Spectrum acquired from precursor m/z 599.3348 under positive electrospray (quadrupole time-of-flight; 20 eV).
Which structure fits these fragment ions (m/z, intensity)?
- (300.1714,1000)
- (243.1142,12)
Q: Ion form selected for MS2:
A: [2M+H]+
Q: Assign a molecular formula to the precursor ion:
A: C34H43N6O4+
Q: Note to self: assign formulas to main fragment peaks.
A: 300.1714 C17H22N3O2+
Q: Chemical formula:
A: C17H21N3O2
Q: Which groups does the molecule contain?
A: lactam, benzene ring
Q: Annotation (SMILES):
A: CCN1CC(c2nc(Cc3cc(C)ccc3C)no2)CC1=O
